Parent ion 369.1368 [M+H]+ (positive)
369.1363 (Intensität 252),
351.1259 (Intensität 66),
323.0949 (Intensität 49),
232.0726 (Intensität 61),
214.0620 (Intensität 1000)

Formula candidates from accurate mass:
C19H17FN4O3 (+2.9 ppm), C11H24F4N4OS2 (-8.8 ppm), C18H22ClF5 (-9.5 ppm); 104 CHNOPSFCl formulas within 10 ppm
From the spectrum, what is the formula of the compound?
C19H17FN4O3
Fragment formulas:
351.1259 C19H16FN4O2+, 323.0949 C17H12FN4O2+
Molecular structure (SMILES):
CCOc1cc(F)ccc1NC(=O)c1cc(C(N)=O)n(-c2ccccc2)n1
Compound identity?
N3-(2-ethoxy-4-fluorophenyl)-1-phenyl-1H-pyrazole-3,5-dicarboxamide
Instrument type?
Bruker timsTOF Pro 2
Which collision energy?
20 eV
CCS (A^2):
190.4
